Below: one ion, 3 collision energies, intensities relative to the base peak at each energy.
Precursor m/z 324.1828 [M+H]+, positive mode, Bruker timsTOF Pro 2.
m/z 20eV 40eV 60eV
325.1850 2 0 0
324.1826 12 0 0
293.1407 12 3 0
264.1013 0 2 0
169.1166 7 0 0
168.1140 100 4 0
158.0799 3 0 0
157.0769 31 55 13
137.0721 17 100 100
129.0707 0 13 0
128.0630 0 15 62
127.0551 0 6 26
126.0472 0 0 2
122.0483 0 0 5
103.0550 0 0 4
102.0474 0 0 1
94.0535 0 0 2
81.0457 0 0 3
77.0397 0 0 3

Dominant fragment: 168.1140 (C8H14N3O+) at low energy, 137.0721 (C7H9N2O+) at high energy.
FRAGMENTS	293.1407 C17H17N4O+, 168.1140 C8H14N3O+, 157.0769 C10H9N2+, 137.0721 C7H9N2O+
FORMULA	C18H21N5O
SMILES	CCc1cc(C(=O)N(C)Cc2cc(-c3ccccc3)[nH]n2)nn1C
